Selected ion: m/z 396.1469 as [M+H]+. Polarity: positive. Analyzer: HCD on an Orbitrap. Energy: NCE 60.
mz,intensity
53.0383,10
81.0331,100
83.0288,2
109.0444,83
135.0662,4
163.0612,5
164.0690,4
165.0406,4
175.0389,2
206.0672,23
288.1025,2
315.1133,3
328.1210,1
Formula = C20H18FN5O3
Smiles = c1coc(CN2CCn3c2nc2c3c(=O)n(Cc3ccccc3F)c(=O)n2C)c1
